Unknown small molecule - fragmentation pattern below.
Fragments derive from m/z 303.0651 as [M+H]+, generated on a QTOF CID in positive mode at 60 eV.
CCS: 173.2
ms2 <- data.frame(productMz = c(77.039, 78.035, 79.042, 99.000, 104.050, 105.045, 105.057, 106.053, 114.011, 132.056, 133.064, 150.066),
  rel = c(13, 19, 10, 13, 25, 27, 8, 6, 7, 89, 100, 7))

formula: C14H11ClN4O2
smiles: Cc1[nH]nc2ncc(C(=O)Nc3cccc(Cl)c3O)cc12
